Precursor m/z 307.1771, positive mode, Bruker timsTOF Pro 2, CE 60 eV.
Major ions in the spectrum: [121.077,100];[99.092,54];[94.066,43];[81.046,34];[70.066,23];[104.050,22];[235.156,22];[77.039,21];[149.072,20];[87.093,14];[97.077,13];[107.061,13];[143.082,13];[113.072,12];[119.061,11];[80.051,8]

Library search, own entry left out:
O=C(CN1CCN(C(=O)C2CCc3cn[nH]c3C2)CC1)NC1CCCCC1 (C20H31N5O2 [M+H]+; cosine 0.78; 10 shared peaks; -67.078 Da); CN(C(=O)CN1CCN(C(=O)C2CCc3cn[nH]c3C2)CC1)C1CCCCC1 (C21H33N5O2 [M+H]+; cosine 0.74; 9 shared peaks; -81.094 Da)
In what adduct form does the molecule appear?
[M+H]+
If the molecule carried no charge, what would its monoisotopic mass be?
306.1692
Candidate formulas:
C15H22N4O3 (+2.1 ppm), C14H27ClN2O3 (-3.9 ppm), C10H23ClN8O (+4.9 ppm); 15 CHNOPSFCl formulas within 10 ppm
Elemental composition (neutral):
C15H22N4O3
Major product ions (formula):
235.156 C12H19N4O+; 149.072 C8H9N2O+; 121.077 C7H9N2+; 104.050 C7H6N+; 99.092 C5H11N2+; 94.066 C6H8N+; 81.046 C4H5N2+; 70.066 C4H8N+
Functional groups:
amide, carbamate, piperazine, imidazole
2D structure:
CCOC(=O)N1CCN(C(=O)C2CCc3cncn3C2)CC1
